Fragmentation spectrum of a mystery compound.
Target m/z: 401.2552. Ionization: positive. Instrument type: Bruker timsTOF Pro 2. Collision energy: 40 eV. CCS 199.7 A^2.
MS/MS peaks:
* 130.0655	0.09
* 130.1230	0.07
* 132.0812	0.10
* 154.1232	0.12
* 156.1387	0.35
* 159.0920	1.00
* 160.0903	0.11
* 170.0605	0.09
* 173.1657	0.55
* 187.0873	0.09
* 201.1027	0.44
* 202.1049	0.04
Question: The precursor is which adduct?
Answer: [M+H]+
Question: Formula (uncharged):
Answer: C22H32N4O3
Question: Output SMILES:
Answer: CC(=O)NC(Cc1c[nH]c2ccccc12)C(=O)NCC1CN(CC(C)C)CCO1
